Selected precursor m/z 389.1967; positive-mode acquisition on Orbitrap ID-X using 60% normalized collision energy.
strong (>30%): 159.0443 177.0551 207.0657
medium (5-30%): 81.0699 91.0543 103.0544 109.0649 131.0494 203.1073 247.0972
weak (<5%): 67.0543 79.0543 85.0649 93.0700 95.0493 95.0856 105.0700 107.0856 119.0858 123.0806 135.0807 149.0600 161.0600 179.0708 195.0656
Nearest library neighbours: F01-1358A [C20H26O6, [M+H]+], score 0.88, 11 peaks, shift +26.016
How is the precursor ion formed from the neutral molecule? [M+H]+
Candidate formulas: C23H32OS2 (-0.1 ppm), C15H25F5N4O2 (-0.9 ppm), C22H28O6 (+2.2 ppm), C16H24N10S (-3.1 ppm); 45 CHNOPSFCl formulas within 5 ppm
Which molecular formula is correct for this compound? C22H28O6
Exercise: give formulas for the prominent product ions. 207.0657 C11H11O4+, 177.0551 C10H9O3+, 159.0443 C10H7O2+
Anyone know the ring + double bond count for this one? 9
In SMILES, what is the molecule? COc1c(C)c2c(c(O)c1CC=C(C)CCC=C(C)CCC(=O)O)C(=O)OC2
What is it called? Mycophenolic acid IV
